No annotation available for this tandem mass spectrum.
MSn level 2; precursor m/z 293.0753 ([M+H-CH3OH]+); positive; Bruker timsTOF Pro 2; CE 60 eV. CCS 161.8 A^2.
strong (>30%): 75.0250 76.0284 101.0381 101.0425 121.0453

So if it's [M+H-CH3OH]+, the molecule itself is 293.0753 + 31.0189 = 324.0942 Da.
Elemental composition C15H17FN2O3S (-0.5 ppm, RDBE 8), picked from 74 formulas within 10 ppm.
Top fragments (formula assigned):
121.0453 C8H6F+, loss of C6H8N2O2S
101.0381 C8H5+, loss of C6H9FN2O2S
Pieces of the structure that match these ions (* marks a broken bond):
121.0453 *C(*)(C)c1ccccc1F
Result: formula C15H17FN2O3S, SMILES COC(C)(C(=O)Nc1nc(CCO)cs1)c1ccccc1F
